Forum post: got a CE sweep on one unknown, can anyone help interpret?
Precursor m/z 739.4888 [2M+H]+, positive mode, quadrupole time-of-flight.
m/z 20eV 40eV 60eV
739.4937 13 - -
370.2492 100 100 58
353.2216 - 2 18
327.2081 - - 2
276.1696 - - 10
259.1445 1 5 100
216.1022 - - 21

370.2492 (C22H32N3O2+) is most intense at low collision energy but is overtaken by 259.1445 (C15H19N2O2+) at high collision energy.
1. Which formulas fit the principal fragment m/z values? 370.2492 C22H32N3O2+, 353.2216 C22H29N2O2+, 259.1445 C15H19N2O2+, 216.1022 C13H14NO2+
2. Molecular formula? C22H31N3O2
3. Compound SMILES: O=C1CCCCN1Cc1ccc(C(=O)N2CCNC3(CCCCC3)C2)cc1
4. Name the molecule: 1-[(4-{1,4-diazaspiro[5.5]undecane-4-carbonyl}phenyl)methyl]piperidin-2-one
